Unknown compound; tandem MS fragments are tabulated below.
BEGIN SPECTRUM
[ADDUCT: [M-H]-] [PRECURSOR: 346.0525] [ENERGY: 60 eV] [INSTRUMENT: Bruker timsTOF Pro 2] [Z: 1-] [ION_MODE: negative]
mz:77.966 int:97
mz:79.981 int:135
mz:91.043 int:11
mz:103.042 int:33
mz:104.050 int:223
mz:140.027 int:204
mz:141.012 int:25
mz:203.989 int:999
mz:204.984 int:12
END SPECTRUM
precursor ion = C14H17ClNO5S-
fragments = 203.989 C7H7ClNO2S-; 104.050 C7H6N-; 79.981 H2NO2S-
formula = C14H18ClNO5S
rdbe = 6
smiles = Cc1ccc(S(=O)(=O)NCC2(C(=O)O)CCOCC2)cc1Cl
